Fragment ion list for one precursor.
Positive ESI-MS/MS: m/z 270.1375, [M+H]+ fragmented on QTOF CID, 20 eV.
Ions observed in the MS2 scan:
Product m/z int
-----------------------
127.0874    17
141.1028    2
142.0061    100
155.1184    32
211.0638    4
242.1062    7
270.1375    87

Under [M+H]+, neutral M equals 270.1375 - 1.0073 = 269.1302 Da.
Candidate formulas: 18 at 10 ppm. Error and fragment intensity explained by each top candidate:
C8H17F2N5O3 +1.0 ppm, 87%
C13H20ClN3O +2.7 ppm, 89%
C12H20N3O2P +3.4 ppm, 89%
C11H16FN5O2 +5.3 ppm, 28%
C14H15N5O +9.5 ppm, 21%
Fragments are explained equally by C13H20ClN3O and C12H20N3O2P; identified formula C13H20ClN3O (+2.7 ppm, RDBE 5).
Major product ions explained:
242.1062 C11H17ClN3O+, loss of ethylene (C2H4)
211.0638 C10H12ClN2O+, loss of C3H9N
155.1184 C8H15N2O+, loss of C5H6ClN
142.0061 C6H5ClNO+, loss of C7H16N2
127.0874 C6H11N2O+, loss of C7H10ClN
Note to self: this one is CCCN(C(=O)c1cc(Cl)cn1C)C1CCNC1, C13H20ClN3O.
